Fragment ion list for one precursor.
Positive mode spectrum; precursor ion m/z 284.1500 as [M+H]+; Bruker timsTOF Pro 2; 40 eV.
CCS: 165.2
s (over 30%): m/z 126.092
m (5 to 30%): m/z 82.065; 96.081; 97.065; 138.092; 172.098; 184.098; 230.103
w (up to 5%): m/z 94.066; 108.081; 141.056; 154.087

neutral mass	283.1420
precursor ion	C14H22NO5+
fragments	230.103 C10H16NO5+, 184.098 C9H14NO3+, 172.098 C8H14NO3+, 138.092 C8H12NO+, 126.092 C7H12NO+, 97.065 C6H9O+, 96.081 C6H10N+, 82.065 C5H8N+
formula	C14H21NO5
rdbe	5
groups	carboxylic acid, amide, pyrrolidine
smiles	O=C(COCC1CC1)N1CC2COCCC2(C(=O)O)C1
